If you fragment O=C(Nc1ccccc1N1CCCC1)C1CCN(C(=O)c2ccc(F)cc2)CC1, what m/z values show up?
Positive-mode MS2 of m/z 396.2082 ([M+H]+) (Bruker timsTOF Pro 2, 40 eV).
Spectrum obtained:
+, 0-5%:
95.030 [C6H4F+],161.108,378.198 [C23H25FN3O+]
++, 5-30%:
163.124,206.098 [C12H13FNO+],396.210 [C23H27FN3O2+]
+++, 30-100%:
123.025 [C7H4FO+]
